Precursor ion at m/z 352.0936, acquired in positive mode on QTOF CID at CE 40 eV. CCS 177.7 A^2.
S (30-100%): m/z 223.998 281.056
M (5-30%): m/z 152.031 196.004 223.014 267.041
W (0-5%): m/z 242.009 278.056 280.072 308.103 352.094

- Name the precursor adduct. [M+H]+
- What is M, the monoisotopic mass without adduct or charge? 351.0853
- formula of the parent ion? C16H16F2N3O2S+
- Major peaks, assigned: 281.056 C13H11F2N2OS+; 267.041 C12H9F2N2OS+; 223.998 C10H4F2NOS+; 223.014 C10H5F2N2S+; 196.004 C9H4F2NS+
- Which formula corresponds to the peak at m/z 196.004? C9H4F2NS+
- Identify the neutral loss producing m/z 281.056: C3H5NO
- Best-fit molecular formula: C16H15F2N3O2S
- How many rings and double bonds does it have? 10
- Notes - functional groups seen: amide, lactam, benzene ring, piperazine, thiazole, aryl fluoride
- Top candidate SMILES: CC1C(=O)N(C)CCN1C(=O)c1csc(-c2c(F)cccc2F)n1
